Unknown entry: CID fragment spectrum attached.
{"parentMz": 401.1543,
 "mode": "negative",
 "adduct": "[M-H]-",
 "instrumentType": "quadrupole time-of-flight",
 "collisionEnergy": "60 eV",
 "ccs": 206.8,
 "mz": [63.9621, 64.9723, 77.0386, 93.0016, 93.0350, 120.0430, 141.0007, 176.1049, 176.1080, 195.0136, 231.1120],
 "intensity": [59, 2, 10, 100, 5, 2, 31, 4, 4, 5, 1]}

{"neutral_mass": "402.1613", "precursor_ion": "C21H25N2O4S-", "fragments": "141.0007 C6H5O2S-; 93.0016 C2H5O2S-; 63.9621 O2S-", "formula": "C21H26N2O4S", "rdbe": "10", "groups": "amide, benzene ring", "smiles": "CCC(C)NC(=O)c1ccc(CNC(=O)c2ccccc2S(=O)(=O)CC)cc1"}
